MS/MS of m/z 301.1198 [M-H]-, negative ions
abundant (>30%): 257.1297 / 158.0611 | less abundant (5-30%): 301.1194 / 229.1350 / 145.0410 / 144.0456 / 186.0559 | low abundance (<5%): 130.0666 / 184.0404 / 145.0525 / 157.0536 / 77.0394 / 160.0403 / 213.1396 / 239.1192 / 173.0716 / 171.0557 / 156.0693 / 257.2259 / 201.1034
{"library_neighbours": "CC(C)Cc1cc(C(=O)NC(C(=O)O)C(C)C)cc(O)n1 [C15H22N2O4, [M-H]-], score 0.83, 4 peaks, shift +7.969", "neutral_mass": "302.1267", "formula": "C16H18N2O4", "smiles": "c1ccc2c(c1)C(=O)N(CC(C)C)C1(C(=O)O)CCC(=O)N21", "instrument": "Bruker timsTOF Pro 2", "collision_energy": "20/40/60 eV combined", "ccs": "168.5"}
